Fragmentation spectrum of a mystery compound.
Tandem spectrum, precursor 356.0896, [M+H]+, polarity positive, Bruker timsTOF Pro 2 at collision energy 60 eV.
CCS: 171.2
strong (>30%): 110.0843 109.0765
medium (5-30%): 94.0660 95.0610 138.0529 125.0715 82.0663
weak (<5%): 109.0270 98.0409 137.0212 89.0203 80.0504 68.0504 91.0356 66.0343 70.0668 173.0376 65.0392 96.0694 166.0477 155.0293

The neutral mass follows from [M+H]+ as 356.0896 - 1.0073 = 355.0823 Da.
The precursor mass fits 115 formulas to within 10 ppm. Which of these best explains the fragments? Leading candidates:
C13H12F3N7S -1.1 ppm, 100%
C15H10FN7O3 -1.7 ppm, 100%
C12H16F3N3O4S +2.7 ppm, 100%
The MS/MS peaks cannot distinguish C12H16F3N3O4S from C13H12F3N7S. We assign C12H16F3N3O4S (+2.7 ppm error, RDBE 5).
Sub-formulas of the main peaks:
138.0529 C5H7F3N+, loss of C7H10N2O4S
137.0212 C5H4F3O+, loss of C7H13N3O3S
110.0843 C6H10N2+, loss of C6H7F3NO4S
109.0765 C6H9N2+, loss of C6H8F3NO4S
109.0270 C4H4F3+, loss of C8H13N3O4S
Fragment-to-structure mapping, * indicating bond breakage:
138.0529 *C1CN(*)CC1C(F)(F)F
110.0843 *c1c(C)nn(C)c1C
109.0765 *c1c(C)nn(C)c1C
Record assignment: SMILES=C(F)(F)(F)C1CN(S(=O)(=O)c2c(C)nn(C)c2C)CC1C(=O)O; formula=C12H16F3N3O4S
